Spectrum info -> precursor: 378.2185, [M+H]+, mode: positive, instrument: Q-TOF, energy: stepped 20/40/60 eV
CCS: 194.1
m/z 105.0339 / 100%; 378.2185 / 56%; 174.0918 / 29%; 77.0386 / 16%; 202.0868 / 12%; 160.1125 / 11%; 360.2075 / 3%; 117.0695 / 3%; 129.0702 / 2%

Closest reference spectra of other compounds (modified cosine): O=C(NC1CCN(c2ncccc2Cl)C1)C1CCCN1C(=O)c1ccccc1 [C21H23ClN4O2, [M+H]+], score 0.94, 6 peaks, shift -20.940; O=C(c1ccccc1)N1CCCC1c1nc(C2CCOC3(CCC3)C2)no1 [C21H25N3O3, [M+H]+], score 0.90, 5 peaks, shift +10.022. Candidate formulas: C23H27N3O2 (+2.4 ppm), C17H32ClN3O4 (+8.2 ppm), C19H23N9 (+9.5 ppm); 43 CHNOPSFCl formulas within 10 ppm. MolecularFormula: C23H27N3O2. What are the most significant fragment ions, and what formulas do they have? 202.0868 C12H12NO2+; 174.0918 C11H12NO+; 160.1125 C11H14N+; 105.0339 C7H5O+; 77.0386 C6H5+. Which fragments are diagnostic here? 105.0339 = benzoyl; 77.0386 = phenyl. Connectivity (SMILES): CN1CCC(NC(=O)C2CCCN2C(=O)c2ccccc2)C1c1ccccc1.
